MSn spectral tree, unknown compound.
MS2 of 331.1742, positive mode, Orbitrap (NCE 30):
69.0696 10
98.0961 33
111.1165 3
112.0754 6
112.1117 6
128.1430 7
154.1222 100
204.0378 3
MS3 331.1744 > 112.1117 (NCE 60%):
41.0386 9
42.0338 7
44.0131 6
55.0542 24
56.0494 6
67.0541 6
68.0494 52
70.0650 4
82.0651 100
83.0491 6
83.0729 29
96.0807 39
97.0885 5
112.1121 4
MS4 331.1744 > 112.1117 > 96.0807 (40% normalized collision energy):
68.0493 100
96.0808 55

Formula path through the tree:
C15H22F3N4O+ -(C8H8F3N3O)-> C7H14N+ -(CH4)-> C6H10N+
Precursor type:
[M+H]+
Write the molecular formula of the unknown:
C15H21F3N4O
2D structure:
CC1CCN(C(=O)NCc2nccc(C(F)(F)F)n2)CC1(C)C
